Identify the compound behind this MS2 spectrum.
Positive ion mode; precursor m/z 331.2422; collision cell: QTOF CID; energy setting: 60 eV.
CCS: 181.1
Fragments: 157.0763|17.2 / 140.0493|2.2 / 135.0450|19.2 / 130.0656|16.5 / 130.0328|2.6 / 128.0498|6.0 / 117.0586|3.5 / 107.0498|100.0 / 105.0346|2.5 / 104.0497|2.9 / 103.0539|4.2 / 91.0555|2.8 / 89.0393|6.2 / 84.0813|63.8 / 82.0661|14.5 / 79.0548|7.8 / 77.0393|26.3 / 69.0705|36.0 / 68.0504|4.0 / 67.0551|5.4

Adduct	[M+H]+
Neutral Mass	330.2341
Precursor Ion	C17H35N2O2S+
Fragments	84.0813 C5H10N+; 77.0393 C6H5+; 69.0705 C5H9+
Diagnostic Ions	84.0813 = tetrahydropyridinium (piperidine type)
Formula	C17H34N2O2S
Rdbe	2
Groups	secondary amine; sulfonamide; piperidine
Smiles	CC(C)CS(=O)(=O)N1CCC(NC(C)C2CCCCC2)CC1
